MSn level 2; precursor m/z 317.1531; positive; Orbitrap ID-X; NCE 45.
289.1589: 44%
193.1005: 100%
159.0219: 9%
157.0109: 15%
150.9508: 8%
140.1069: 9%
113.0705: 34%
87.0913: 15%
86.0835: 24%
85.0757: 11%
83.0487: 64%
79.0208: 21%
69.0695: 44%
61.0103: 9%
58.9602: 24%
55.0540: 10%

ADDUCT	[M+H-H2O]+
NEUTRAL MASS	334.1562
CANDIDATE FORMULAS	C14H26N2O5S (+0.4 ppm), C13H24FN4O3P (-1.8 ppm), C15H22N6OS (-3.6 ppm); 23 CHNOPSFCl formulas within 5 ppm
FORMULA	C14H26N2O5S
SMILES	CCCS(=O)(=O)N1CCN(C(=O)CC(C)(C)CC(=O)O)CC1
